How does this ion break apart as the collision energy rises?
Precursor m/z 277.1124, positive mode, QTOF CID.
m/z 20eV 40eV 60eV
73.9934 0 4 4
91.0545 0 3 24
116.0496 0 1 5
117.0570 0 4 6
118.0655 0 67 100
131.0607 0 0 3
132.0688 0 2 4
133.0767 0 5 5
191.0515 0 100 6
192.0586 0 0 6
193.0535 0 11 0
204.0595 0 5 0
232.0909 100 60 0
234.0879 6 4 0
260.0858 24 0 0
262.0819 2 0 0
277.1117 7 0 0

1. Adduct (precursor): [M+H]+
2. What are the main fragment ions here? 260.0858 C13H14N3OS+, 232.0909 C12H14N3S+, 91.0545 C7H7+
3. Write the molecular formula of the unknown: C13H16N4OS
4. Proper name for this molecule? 2-{[5-(4-methylphenyl)-4H-1,2,4-triazol-3-yl]sulfanyl}butanamide
5. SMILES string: CCC(Sc1nnc(-c2ccc(C)cc2)[nH]1)C(N)=O
